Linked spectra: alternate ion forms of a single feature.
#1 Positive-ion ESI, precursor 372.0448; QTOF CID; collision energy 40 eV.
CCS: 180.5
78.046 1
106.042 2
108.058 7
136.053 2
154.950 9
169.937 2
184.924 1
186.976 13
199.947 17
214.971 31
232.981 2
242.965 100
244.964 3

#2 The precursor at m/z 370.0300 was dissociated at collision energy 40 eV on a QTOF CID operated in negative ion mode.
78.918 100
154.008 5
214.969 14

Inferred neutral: 371.0375 from 372.0448 as [M+H]+; 371.0373 from 370.0300 as [M-H]-
Q: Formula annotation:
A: C15H18BrNO5
Q: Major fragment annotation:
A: from the [M+H]+ precursor, 242.965 C9H8BrO3+, 214.971 C8H8BrO2+, 199.947 C7H5BrO2+, 186.976 C7H8BrO+, 154.950 C6H4Br+
Q: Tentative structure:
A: COc1cc(C(=O)N2CCC(C(=O)O)CC2)cc(OC)c1Br
